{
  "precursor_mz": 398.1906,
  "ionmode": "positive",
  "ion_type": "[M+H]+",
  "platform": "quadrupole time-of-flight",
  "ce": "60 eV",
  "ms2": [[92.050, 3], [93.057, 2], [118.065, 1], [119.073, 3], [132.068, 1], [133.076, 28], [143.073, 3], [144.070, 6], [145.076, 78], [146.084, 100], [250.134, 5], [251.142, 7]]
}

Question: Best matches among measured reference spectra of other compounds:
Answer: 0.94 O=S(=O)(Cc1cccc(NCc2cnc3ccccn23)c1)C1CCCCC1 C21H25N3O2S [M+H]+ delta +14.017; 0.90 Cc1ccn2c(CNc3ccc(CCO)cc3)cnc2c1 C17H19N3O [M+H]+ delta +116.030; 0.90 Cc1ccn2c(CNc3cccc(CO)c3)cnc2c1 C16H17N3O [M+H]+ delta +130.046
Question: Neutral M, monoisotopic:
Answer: 397.1824
Question: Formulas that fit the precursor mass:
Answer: C22H27N3O2S (+2.3 ppm), C11H27N9O5S (-5.7 ppm), C16H29ClF5NO2 (+6.6 ppm), C19H28F5NS (-7.4 ppm); 85 CHNOPSFCl formulas within 10 ppm
Question: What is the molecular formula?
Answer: C22H27N3O2S
Question: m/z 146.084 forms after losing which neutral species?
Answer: C13H18NO2S
Question: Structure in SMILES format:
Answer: Cc1ccn2c(CNc3cccc(CS(=O)(=O)C4CCCCC4)c3)cnc2c1
